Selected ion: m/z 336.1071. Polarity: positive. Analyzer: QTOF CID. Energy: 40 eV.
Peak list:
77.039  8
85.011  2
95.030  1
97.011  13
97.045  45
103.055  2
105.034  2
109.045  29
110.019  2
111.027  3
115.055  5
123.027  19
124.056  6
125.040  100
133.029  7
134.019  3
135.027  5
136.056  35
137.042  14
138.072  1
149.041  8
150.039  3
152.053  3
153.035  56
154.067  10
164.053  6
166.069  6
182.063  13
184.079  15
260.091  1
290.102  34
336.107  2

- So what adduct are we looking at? [M+H]+
- Suggest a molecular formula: C17H18FNO3S
- Connectivity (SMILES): c1cccc(C(C(=O)O)N2CC(CO)C(c3ccsc3)C2)c1F
